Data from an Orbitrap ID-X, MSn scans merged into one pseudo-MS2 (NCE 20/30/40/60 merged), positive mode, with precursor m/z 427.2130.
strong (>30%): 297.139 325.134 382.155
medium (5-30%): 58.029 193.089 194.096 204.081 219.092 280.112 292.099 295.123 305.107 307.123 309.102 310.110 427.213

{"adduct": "[M+H]+", "candidate_formulas": "C26H26N4O2 (+0.3 ppm), C23H35FO2S2 (-1.2 ppm), C21H26F4N4O (+3.4 ppm), C20H37Cl2FN2S (+4.4 ppm); 60 CHNOPSFCl formulas within 5 ppm", "formula": "C26H26N4O2", "precursor_ion": "C26H27N4O2+", "class": "Indoles and derivatives / Indolecarboxylic acids and derivatives", "smiles": "CNC(=O)c1ccc2c(C(=Nc3cccc(CN(C)C)c3)c3ccccc3)c(O)[nH]c2c1", "name": "MEK inhibitor"}
